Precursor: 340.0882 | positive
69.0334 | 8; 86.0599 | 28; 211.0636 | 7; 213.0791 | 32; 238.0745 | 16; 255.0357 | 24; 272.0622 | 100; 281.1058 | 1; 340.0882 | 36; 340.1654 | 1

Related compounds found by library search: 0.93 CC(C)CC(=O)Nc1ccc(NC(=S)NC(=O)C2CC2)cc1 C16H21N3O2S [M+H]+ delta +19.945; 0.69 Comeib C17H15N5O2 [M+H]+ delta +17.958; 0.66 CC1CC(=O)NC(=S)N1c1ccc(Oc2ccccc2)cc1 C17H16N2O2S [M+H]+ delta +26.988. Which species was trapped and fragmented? [M+H]+. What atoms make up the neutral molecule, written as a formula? C15H18ClN3O2S. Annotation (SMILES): CCCC(=O)Nc1ccc(Cl)c(NC(=S)NC(=O)C2CC2)c1. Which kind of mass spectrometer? Orbitrap ID-X. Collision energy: 15% (normalized).
